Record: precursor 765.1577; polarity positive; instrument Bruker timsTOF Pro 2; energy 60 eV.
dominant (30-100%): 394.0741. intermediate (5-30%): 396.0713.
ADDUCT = [2M+Na]+
NEUTRAL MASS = 371.0837
FORMULA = C19H15ClFN3O2
